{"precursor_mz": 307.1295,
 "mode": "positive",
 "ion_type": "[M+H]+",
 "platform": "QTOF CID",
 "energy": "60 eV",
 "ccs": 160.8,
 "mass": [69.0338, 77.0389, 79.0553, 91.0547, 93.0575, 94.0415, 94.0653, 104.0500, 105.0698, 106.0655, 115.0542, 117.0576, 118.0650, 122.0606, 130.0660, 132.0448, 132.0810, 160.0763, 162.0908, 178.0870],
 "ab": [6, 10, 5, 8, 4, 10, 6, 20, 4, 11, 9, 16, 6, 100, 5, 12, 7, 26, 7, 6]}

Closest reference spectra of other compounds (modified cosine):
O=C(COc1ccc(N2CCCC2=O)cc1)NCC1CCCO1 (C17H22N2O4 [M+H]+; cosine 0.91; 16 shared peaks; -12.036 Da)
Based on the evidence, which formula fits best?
C15H18N2O5
Precursor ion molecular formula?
C15H19N2O5+
Main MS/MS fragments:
160.0763 C10H10NO+; 122.0606 C7H8NO+; 104.0500 C7H6N+
Neutral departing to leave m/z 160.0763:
C5H9NO4
RDBE:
8
SMILES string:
CN(CC(=O)O)C(=O)COc1ccc(N2CCCC2=O)cc1
